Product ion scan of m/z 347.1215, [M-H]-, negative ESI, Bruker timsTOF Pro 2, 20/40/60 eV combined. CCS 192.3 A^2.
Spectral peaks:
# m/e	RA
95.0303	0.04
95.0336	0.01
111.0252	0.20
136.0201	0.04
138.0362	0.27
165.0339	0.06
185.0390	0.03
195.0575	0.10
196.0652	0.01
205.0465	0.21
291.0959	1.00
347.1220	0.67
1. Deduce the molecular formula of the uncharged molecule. C18H18F2N2O3
2. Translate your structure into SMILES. CCC(=O)NCC(=O)NCc1ccc(Oc2ccccc2F)c(F)c1
